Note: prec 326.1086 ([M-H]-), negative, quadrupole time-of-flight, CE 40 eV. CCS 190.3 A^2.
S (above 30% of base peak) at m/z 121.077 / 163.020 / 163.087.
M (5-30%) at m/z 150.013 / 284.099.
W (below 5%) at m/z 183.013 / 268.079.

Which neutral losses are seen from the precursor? C2H2O (ketene) to 284.099
Identify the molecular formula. C16H17N5OS
Proposed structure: CC(=O)Nc1ccc(C)c(NCc2nc(-c3cccs3)n[nH]2)c1
